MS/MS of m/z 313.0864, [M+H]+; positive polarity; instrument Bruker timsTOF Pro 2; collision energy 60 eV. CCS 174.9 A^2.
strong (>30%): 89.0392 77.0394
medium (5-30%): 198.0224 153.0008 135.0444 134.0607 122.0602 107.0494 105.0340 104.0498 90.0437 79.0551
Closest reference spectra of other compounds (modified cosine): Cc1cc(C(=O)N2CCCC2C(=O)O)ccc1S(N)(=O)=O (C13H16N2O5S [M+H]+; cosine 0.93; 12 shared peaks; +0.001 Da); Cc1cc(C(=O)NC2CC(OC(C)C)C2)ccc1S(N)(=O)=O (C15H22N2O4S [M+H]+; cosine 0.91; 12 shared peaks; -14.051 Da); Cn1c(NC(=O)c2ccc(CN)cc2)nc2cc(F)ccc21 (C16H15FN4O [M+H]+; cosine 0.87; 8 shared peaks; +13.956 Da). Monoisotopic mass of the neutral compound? 312.0780. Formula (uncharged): C13H16N2O5S. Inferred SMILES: Cc1cc(C(=O)N2CCC(C(=O)O)C2)ccc1S(N)(=O)=O. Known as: 1-(3-methyl-4-sulfamoylbenzoyl)pyrrolidine-3-carboxylic acid.
